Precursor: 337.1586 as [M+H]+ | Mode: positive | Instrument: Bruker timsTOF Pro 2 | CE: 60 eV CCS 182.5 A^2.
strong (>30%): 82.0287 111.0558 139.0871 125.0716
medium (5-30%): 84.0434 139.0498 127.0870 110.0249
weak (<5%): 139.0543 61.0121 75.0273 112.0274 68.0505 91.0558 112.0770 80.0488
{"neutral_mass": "336.1508", "precursor_ion": "C17H25N2O3S+", "fragments": "139.0871 C7H11N2O+; 127.0870 C6H11N2O+; 125.0716 C6H9N2O+; 111.0558 C5H7N2O+; 82.0287 C4H4NO+", "formula": "C17H24N2O3S", "rdbe": "7", "groups": "imide; urea; thioether; benzene ring", "smiles": "CSCCC1NC(=O)N(CCCOc2cc(C)ccc2C)C1=O", "name": "3-[3-(2,5-dimethylphenoxy)propyl]-5-[2-(methylsulfanyl)ethyl]imidazolidine-2,4-dione"}
